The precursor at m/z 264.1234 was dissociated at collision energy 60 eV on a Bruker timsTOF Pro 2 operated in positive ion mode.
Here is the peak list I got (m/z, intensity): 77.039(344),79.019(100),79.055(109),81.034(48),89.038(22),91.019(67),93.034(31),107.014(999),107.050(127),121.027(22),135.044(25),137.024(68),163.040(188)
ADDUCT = [M+H]+
NEUTRAL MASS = 263.1158
PRECURSOR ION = C14H18NO4+
FRAGMENTS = 163.040 C9H7O3+, 107.014 C6H3O2+, 77.039 C6H5+
DIAGNOSTIC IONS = 77.039 = phenyl
FORMULA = C14H17NO4
RDBE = 7
GROUPS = amide, alcohol, benzene ring
SMILES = CC1(O)CC(NC(=O)c2cccc3c2OCCO3)C1
NAME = N-[(1r,3s)-3-hydroxy-3-methylcyclobutyl]-2,3-dihydro-1,4-benzodioxine-5-carboxamide
